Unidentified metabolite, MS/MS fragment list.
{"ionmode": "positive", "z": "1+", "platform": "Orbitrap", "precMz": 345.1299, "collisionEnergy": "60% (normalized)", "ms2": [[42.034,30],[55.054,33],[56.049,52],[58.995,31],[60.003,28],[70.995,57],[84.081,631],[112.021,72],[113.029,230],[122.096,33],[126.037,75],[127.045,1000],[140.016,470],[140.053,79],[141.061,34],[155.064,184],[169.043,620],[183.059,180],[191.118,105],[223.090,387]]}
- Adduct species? [M+H]+
- Determine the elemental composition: C15H24N2O3S2
- Detected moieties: amide, piperidine, thiazole
- Structure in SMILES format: Cc1nc(C)c(C(=O)N2CCC(S(=O)(=O)CC(C)C)CC2)s1
